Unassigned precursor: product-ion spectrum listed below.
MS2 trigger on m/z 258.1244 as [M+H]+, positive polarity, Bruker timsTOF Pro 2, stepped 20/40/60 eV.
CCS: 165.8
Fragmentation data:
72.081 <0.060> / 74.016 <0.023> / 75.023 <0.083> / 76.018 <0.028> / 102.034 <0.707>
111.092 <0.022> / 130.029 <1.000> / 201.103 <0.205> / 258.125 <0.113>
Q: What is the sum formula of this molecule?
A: C14H15N3O2
Q: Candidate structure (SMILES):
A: CC1CN(C(=O)c2cccc(C#N)c2)CC(=O)N1C
